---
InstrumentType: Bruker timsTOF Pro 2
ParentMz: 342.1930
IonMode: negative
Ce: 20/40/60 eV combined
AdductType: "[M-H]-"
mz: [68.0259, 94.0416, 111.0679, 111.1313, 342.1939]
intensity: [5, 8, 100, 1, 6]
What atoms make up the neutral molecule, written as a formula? C18H25N5O2. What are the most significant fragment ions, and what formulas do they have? 111.0679 C4H7N4-; 94.0416 C4H4N3-; 68.0259 C2H2N3-. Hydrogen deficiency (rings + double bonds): 9. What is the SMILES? CC(NC(=O)NCc1ccc(OC2CCCCC2)cc1)c1nc[nH]n1.
